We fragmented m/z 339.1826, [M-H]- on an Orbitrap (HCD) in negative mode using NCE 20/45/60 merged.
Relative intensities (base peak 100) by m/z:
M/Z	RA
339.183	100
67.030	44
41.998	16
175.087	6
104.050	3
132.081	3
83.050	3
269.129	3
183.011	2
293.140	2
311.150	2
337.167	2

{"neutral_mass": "340.1899", "precursor_ion": "C19H23N4O2-", "fragments": "175.087 C10H11N2O-; 132.081 C9H10N-; 104.050 C7H6N-; 67.030 C3H3N2-; 41.998 CNO-", "diagnostic_ions": "41.998 = cyanate", "formula": "C19H24N4O2", "rdbe": "10", "groups": "amide; alcohol; pyridine; pyrazole", "smiles": "O=C(NC1CC(Cn2cccn2)CC1O)c1ccc(C2CCC2)nc1"}
